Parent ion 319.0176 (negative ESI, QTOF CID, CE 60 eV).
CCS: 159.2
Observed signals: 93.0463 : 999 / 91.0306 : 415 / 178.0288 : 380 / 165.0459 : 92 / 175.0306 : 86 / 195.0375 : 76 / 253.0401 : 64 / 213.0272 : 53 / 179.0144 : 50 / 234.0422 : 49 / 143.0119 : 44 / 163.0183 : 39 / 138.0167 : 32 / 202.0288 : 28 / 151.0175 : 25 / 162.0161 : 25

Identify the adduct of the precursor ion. [M-H]-
Neutral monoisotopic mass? 320.0243
Formulas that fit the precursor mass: C15H10FO5P (-0.3 ppm), C15H10F2N2S2 (-1.5 ppm), C12H8F4N2O2S (+1.9 ppm); 95 CHNOPSFCl formulas within 10 ppm
So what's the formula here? C12H8F4N2O2S
Annotated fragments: 163.0183 C7H3F4-, 143.0119 C7H2F3-, 93.0463 C5H5N2-, 91.0306 C5H3N2-
Compound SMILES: O=S(=O)(Nc1ccccn1)c1ccc(F)c(C(F)(F)F)c1
